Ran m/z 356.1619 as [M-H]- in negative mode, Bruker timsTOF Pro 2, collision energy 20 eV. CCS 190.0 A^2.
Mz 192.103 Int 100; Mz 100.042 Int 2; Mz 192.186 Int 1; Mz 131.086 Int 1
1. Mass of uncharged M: 357.1689
2. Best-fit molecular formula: C19H23N3O4
3. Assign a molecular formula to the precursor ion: C19H22N3O4-
4. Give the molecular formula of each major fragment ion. 192.103 C11H14NO2-
5. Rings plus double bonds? 10
6. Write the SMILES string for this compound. c1ccccc1CC(CCC(=O)O)NC(=O)Nc1cn(C)c(=O)cc1C
